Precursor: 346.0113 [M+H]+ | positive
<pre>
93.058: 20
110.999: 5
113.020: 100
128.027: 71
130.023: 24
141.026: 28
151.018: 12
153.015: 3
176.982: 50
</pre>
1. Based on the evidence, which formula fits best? C14H10ClF2NO3S
2. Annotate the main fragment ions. 176.982 C6H3F2O2S+; 128.027 C6H7ClN+; 113.020 C6H3F2+; 110.999 C6H4Cl+; 93.058 C6H7N+
3. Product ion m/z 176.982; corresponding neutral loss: C8H8ClNO
4. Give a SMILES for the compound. Fc1ccc(S(=O)(=O)CC(=O)Nc2cccc(Cl)c2)cc1F
5. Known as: N-(3-chlorophenyl)-2-(3,4-difluorobenzenesulfonyl)acetamide
6. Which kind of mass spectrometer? Bruker timsTOF Pro 2
7. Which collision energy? 40 eV
8. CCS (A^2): 171.1
